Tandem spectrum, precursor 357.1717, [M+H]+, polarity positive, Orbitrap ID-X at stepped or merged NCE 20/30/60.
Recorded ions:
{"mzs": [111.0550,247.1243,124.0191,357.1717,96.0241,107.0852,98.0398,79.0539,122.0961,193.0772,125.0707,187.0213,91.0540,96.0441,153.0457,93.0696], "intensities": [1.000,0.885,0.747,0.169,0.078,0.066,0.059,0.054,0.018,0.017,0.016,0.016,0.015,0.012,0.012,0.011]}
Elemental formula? C19H21FN4O2
Main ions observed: 247.1243 C14H16FN2O+, 124.0191 C6H3FNO+, 111.0550 C5H7N2O+
Molecular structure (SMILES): Cc1cnc(OCC23CCCC2CN(C(=O)c2ccncc2F)C3)nc1
Assigned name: 2-{[2-(3-fluoropyridine-4-carbonyl)-octahydrocyclopenta[c]pyrrol-3a-yl]methoxy}-5-methylpyrimidine
